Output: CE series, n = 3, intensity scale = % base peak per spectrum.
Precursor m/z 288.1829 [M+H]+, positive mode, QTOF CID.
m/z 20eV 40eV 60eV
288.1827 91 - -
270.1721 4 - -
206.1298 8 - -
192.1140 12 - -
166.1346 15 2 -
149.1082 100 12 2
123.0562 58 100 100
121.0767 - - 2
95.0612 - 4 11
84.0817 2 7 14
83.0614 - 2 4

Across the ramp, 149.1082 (C9H13N2+) is the base peak at the low end and 123.0562 (C6H7N2O+) at the high end.
Fragments: 192.1140 C10H14N3O+, 166.1346 C9H16N3+, 149.1082 C9H13N2+, 123.0562 C6H7N2O+, 95.0612 C5H7N2+, 84.0817 C5H10N+
Formula: C15H21N5O
Smiles: Cc1[nH]nc(C(=O)N2CCCCC2c2ccnn2C)c1C
